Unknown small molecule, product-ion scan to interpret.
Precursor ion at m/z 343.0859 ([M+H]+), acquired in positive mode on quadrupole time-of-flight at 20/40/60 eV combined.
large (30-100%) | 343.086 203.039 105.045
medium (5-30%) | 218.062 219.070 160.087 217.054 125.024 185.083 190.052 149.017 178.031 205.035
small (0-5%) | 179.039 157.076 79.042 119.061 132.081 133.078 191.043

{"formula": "C16H14N4O3S", "smiles": "o1cc(O)c(=O)cc1CSc1nnc(-c2ccncc2)n1CC=C", "name": "5-hydroxy-2-({[4-(prop-2-en-1-yl)-5-(pyridin-4-yl)-4H-1,2,4-triazol-3-yl]sulfanyl}methyl)-4H-pyran-4-one"}
